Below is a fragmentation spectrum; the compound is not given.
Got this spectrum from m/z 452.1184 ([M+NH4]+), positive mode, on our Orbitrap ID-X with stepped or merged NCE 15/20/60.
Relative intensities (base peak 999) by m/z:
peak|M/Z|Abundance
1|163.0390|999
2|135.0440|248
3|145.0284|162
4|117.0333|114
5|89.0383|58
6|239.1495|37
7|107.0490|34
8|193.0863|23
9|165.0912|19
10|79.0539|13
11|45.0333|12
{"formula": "C20H18O11", "name": "Fukinolic acid", "smiles": "O=C(C=Cc1ccc(O)c(O)c1)OC(C(=O)O)C(O)(Cc1ccc(O)c(O)c1)C(=O)O"}
